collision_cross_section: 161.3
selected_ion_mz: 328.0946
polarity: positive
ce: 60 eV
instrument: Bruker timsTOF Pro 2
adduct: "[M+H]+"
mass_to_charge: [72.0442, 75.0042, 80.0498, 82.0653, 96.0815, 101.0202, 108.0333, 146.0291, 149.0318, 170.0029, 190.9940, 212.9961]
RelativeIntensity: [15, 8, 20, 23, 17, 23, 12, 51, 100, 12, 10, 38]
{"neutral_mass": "327.0864", "precursor_ion": "C11H17F3N3O3S+", "fragments": "149.0318 C5H4F3N2+, 82.0653 C5H8N+, 80.0498 C5H6N+", "formula": "C11H16F3N3O3S", "rdbe": "4", "groups": "alcohol; sulfonamide; pyrrolidine; pyrazole; trifluoromethyl", "smiles": "CC1CN(S(=O)(=O)c2cn(C)nc2C(F)(F)F)CC1CO"}
